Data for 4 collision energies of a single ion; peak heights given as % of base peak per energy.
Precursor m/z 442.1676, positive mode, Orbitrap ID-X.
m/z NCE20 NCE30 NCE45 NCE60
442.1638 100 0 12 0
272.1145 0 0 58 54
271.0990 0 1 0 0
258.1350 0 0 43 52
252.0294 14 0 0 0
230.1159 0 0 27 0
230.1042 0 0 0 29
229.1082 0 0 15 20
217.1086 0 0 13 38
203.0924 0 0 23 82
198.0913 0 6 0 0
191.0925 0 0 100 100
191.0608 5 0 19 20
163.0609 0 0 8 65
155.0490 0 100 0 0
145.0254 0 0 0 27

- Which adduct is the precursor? [M+H]+
- Top-ranked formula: C25H20FN5O2
- Annotated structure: O=C(NCCn1ncc2c(=O)n(Cc3ccc(F)cc3)cnc21)c1cccc2ccccc12
